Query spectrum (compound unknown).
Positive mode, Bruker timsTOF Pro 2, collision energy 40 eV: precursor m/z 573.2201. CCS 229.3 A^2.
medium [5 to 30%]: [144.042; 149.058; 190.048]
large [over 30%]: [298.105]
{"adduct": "[2M+Na]+", "formula": "C15H17NO4", "groups": "carboxylic acid; amide; furan", "smiles": "O=C(O)C1c2ccoc2CCN1C(=O)C1CC2CC2C1"}
